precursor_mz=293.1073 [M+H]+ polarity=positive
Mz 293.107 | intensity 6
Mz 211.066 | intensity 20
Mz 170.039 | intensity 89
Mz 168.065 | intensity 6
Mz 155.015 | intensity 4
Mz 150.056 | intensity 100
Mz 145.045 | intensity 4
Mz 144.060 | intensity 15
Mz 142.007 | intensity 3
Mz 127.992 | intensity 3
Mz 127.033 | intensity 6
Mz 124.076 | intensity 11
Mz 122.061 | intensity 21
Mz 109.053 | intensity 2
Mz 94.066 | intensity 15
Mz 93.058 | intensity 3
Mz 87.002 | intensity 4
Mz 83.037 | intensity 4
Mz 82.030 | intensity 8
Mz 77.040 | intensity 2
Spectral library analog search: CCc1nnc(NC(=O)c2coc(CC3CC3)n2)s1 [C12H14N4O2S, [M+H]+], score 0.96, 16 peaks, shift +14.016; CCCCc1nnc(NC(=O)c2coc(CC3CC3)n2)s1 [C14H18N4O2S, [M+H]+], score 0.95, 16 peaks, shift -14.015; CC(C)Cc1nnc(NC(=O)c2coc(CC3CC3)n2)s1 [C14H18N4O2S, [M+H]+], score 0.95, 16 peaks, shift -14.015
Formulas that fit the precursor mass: C10H17FN4O3S (-1.8 ppm), C13H16N4O2S (+2.1 ppm), C10H15ClF2N6 (-5.0 ppm), C10H20N4O2S2 (-9.4 ppm); 39 CHNOPSFCl formulas within 10 ppm
Composition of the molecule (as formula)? C13H16N4O2S
Assigned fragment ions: 211.066 C8H11N4OS+; 170.039 C6H8N3OS+; 150.056 C8H8NO2+; 144.060 C5H10N3S+; 122.061 C7H8NO+
Which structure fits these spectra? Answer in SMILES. c1(CC2CC2)nc(C(=O)Nc2nnc(C(C)C)s2)co1
Which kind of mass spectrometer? Bruker timsTOF Pro 2
Collision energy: 40 eV
Collision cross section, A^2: 171.8
